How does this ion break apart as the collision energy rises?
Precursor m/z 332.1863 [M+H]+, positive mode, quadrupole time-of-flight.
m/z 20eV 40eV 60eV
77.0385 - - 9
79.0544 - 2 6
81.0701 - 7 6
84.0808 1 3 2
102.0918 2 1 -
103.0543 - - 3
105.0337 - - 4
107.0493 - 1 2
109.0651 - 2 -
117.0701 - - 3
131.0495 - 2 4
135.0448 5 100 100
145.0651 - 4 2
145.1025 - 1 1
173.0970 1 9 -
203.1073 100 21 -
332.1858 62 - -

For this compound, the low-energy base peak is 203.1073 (C13H15O2+) and the high-energy base peak is 135.0448 (C8H7O2+).
1. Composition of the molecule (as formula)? C19H25NO4
2. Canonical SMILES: O=C(N1CCC(O)CC1)C1(c2ccc3c(c2)OCO3)CCCCC1
